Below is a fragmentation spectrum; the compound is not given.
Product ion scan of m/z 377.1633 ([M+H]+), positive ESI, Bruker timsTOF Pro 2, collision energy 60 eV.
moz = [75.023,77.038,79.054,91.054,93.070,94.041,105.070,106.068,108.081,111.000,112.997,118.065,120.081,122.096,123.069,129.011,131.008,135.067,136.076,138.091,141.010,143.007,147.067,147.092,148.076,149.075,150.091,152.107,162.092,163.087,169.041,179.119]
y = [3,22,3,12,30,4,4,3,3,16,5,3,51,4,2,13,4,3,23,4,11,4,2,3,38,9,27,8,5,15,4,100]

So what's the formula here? C20H25ClN2O3
What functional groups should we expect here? amide; methoxy; benzene ring; pyridine; aryl chloride
Structure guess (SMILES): COc1c(C)cnc(CN(C)C(=O)C(C)(C)Oc2ccc(Cl)cc2)c1C
Proposed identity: 2-(4-chlorophenoxy)-N-[(4-methoxy-3,5-dimethylpyridin-2-yl)methyl]-N,2-dimethylpropanamide
